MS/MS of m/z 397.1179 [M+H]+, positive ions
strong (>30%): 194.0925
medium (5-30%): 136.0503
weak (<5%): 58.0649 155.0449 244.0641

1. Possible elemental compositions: C19H17ClN6O2 (+1.2 ppm), C13H21FN4O7S (-2.2 ppm), C13H18F6N2O5 (-3.5 ppm), C15H15F3N8S (+3.5 ppm); 95 CHNOPSFCl formulas within 5 ppm
2. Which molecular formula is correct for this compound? C19H17ClN6O2
3. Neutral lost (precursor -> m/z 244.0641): C6H7N3O2
4. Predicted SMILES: CC(=O)c1cc(C(=O)NC(C)Cn2ccc(-c3ccc(C#N)c(Cl)c3)n2)[nH]n1
5. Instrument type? Orbitrap ID-X
6. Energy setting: NCE 30
